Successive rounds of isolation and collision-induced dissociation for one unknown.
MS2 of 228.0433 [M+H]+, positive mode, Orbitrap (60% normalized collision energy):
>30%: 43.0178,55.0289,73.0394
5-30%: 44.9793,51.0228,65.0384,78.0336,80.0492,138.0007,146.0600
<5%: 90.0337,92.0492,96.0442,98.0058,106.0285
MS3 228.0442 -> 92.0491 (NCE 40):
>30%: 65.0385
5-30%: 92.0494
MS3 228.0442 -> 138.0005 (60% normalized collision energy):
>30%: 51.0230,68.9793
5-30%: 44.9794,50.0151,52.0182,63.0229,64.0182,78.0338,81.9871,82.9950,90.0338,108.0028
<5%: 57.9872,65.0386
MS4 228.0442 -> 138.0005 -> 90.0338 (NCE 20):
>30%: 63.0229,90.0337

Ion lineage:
C8H10N3O3S+ -(C2H6N2O2)-> C6H4NOS+ -(OS)-> C6H4N+
What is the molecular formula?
C8H9N3O3S
Structural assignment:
O=[N+]([O-])c1ccccc1SCC(=O)NN
